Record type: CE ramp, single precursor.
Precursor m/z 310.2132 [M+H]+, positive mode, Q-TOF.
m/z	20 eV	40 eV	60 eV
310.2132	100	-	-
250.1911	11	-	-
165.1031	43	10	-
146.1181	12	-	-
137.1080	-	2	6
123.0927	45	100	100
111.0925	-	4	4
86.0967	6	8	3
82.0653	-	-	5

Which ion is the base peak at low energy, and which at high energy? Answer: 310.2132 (C16H28N3O3+) and 123.0927 (C7H11N2+), respectively.
{"fragments": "250.1911 C14H24N3O+; 165.1031 C9H13N2O+; 146.1181 C7H16NO2+; 123.0927 C7H11N2+", "formula": "C16H27N3O3", "smiles": "CCCC(C)(NC(=O)CCc1c(C)nn(C)c1C)C(=O)OC", "name": "methyl 2-methyl-2-[3-(1,3,5-trimethyl-1H-pyrazol-4-yl)propanamido]pentanoate"}
